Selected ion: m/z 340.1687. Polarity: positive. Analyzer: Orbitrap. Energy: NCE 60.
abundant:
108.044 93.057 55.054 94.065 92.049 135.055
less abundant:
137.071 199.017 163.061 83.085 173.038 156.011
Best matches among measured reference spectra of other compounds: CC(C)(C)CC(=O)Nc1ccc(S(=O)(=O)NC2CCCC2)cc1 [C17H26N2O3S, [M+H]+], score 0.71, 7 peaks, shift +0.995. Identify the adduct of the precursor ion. [M+H]+. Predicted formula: C16H25N3O3S. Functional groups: sulfonamide; urea; benzene ring. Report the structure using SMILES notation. CC(C)NS(=O)(=O)c1ccc(NC(=O)NC2CCCCC2)cc1. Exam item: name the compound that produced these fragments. 4-{[(cyclohexylamino)carbonyl]amino}-N-isopropylbenzenesulfonamide.
